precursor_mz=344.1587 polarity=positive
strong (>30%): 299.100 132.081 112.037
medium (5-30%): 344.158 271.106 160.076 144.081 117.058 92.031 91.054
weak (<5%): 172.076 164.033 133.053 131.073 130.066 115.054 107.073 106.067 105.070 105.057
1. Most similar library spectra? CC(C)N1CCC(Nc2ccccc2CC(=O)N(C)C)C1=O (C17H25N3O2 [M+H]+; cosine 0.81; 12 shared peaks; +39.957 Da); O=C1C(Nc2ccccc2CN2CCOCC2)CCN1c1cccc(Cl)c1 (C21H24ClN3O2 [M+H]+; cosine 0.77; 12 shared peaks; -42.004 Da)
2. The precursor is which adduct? [M+H]+
3. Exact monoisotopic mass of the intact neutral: 343.1508
4. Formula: C16H20F3N3O2
5. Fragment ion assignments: 299.100 C14H14F3N2O2+, 271.106 C13H14F3N2O+, 117.058 C8H7N+, 112.037 C3H5F3N+, 92.031 C3H4F2N+
6. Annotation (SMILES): FC(F)(F)CN1CCC(Nc2ccccc2CC(=O)N(C)C)C1=O
7. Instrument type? Bruker timsTOF Pro 2
8. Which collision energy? stepped 20/40/60 eV
9. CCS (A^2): 173.6
